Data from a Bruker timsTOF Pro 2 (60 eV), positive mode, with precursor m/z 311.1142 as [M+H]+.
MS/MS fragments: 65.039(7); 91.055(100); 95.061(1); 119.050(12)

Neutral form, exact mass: 310.1066
Ion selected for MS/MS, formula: C16H15N4O3+
MS2 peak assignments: 119.050 C8H7O+, 91.055 C7H7+
Can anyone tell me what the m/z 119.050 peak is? C8H7O+
What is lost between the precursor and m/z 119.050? C8H8N4O2
Formula: C16H14N4O3
Determine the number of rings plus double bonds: 12
Which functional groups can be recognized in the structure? amide; nitrile; benzene ring; pyrimidine
Assigned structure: Cc1ccccc1C(=O)N1CC(n2cc(C#N)c(=O)[nH]c2=O)C1
